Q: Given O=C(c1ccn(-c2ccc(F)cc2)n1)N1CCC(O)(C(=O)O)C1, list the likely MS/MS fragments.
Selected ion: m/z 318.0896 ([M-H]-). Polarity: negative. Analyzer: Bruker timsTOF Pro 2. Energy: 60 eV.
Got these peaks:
>30%: m/z 110.040, 161.052
5-30%: m/z 134.040
<5%: m/z 90.034, 114.035
